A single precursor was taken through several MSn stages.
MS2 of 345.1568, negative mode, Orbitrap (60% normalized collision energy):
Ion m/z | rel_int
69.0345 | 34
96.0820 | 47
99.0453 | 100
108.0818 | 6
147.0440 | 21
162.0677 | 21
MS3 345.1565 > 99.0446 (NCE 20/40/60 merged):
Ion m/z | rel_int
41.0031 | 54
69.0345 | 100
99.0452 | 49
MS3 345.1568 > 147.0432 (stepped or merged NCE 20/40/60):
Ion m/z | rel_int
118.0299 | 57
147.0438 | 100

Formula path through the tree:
C17H21N4O4- -(C12H14N4O2)-> C5H7O2-
C17H21N4O4- -(C10H16NO3)-> C7H5N3O-
Precursor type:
[M-H]-
Which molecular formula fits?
C17H22N4O4
Candidate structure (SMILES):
Cn1nc(-c2ccco2)cc1NC(=O)N1CCOC2(CCCOC2)C1
